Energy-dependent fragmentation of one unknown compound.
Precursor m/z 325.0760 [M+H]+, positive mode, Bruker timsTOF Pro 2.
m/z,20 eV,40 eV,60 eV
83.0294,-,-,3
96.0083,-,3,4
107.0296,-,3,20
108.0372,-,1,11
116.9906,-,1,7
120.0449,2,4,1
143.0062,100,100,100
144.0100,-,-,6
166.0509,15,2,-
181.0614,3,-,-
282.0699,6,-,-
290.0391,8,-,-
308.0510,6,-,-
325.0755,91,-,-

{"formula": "C15H14ClFN2O3", "smiles": "O=C(NCc1ccc(F)c(Cl)c1)c1ncoc1C1CCCO1"}
